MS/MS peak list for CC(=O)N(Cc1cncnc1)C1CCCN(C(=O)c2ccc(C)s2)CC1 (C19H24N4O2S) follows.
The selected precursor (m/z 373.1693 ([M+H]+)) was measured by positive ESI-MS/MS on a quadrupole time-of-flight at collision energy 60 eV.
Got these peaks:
{"x": [97.0110, 125.0059, 127.0025], "RelativeIntensity": [0.10, 1.00, 0.05], "assignment": ["C5H5S+", "C6H5OS+", ""]}
